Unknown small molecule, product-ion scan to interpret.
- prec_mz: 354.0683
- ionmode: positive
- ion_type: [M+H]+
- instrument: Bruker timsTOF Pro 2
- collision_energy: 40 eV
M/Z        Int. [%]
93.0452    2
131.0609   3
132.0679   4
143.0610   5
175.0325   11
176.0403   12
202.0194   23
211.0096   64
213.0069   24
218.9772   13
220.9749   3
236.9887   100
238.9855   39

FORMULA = C15H16ClN3O3S
SMILES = c1(Cl)ccc(-c2ncccc2NC(=O)NC2(CO)CCOC2)s1
